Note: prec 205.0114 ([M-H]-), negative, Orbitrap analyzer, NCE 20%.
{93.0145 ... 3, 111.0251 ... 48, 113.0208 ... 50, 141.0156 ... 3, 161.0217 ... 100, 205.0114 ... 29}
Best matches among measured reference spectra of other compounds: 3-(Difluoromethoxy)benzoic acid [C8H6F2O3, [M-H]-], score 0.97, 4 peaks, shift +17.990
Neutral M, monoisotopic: 206.0191
Formulas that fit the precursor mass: C14H6S (-1.7 ppm), C8H5F3O3 (-2.0 ppm), C11H4F2O2 (+3.6 ppm); 6 CHNOPSFCl formulas within 5 ppm
Elemental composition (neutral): C8H5F3O3
Determine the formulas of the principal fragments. 161.0217 C7H4F3O-, 113.0208 C6H3F2-, 111.0251 C6H4FO-, 93.0145 C6H2F-
Known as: 3-(difluoromethoxy)-5-fluorobenzoic acid
Connectivity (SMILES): O=C(O)c1cc(F)cc(OC(F)F)c1
